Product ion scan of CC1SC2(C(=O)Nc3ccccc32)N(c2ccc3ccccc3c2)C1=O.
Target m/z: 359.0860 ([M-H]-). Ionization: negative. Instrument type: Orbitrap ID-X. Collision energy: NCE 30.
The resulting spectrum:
Peak m/z	Rel. Int.	annotation
86.9904	0.09	C3H3OS-
156.0447	0.11
173.0318	0.08
190.0323	0.41	C10H8NOS-
271.0867	0.37	C18H11N2O-
281.1074	0.63	C20H13N2-
315.0953	1.00	C20H15N2S-
359.0851	0.25	C21H15N2O2S-
